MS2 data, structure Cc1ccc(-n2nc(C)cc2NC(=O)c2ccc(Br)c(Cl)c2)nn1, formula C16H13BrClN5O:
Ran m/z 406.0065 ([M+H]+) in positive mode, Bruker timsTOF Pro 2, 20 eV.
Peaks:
- high, >30%: 295.9585 [C11H8BrClN3+], 297.9559
- mid, 5-30%: 216.9059 [C7H3BrClO+], 295.9648, 406.0065 [C16H14BrClN5O+]
CCS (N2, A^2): 187.9
